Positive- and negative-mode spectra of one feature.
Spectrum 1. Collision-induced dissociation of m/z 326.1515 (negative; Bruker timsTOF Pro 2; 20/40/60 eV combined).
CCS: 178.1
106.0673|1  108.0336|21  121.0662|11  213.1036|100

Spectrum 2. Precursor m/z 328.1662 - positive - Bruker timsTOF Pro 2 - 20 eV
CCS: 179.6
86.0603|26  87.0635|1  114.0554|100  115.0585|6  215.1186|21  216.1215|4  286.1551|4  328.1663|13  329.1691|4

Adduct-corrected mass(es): 327.1588 from 326.1515 as [M-H]-, 327.1589 from 328.1662 as [M+H]+.
Q: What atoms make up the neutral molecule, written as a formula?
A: C18H21N3O3
Q: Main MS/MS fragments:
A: from the [M-H]- precursor, 213.1036 C13H13N2O-; 121.0662 C8H9O-; 108.0336 C5H4N2O-
Q: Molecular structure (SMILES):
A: O=C(C)N(C)CC(=O)Nc1cccnc1Oc1cccc(C)c1C
Q: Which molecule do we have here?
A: N-[2-(2,3-dimethylphenoxy)pyridin-3-yl]-2-(N-methylacetamido)acetamide
